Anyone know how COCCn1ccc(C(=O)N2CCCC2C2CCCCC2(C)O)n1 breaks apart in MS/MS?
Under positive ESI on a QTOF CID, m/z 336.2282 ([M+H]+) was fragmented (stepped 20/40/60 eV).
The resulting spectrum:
95.0245 9
153.0667 100
222.1244 55
318.2178 34
336.2289 2
